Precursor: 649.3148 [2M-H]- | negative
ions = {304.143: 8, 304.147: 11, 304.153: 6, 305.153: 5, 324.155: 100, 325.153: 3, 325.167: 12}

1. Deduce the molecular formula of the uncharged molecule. C13H22F3N3O3
2. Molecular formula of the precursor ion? C26H43F6N6O6-
3. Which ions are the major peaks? 304.147 C13H20F2N3O3-
4. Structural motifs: carboxylic acid, amide, secondary amine, tertiary amine, pyrrolidine, trifluoromethyl
5. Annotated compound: (2S,5R)-5-[ethyl({2-[methyl(2,2,2-trifluoroethyl)amino]ethyl})carbamoyl]pyrrolidine-2-carboxylic acid
6. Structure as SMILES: CCN(CCN(C)CC(F)(F)F)C(=O)C1CCC(C(=O)O)N1
7. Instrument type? Bruker timsTOF Pro 2
8. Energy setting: 20/40/60 eV combined
